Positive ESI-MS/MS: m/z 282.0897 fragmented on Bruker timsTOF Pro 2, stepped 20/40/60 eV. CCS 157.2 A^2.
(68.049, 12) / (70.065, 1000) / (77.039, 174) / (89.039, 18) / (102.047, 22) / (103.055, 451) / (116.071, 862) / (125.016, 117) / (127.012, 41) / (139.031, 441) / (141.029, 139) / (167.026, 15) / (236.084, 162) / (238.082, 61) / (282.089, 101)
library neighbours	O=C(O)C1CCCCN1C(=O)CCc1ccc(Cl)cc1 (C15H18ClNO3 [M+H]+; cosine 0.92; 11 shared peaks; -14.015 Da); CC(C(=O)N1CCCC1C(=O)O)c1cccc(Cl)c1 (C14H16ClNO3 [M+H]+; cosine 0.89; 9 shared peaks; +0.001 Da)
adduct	[M+H]+
formula	C14H16ClNO3
precursor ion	C14H17ClNO3+
neutral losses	CH2O2 (formic acid (or H2O + CO)) to 236.084
smiles	O=C(O)C1CCCN1C(=O)CCc1cccc(Cl)c1
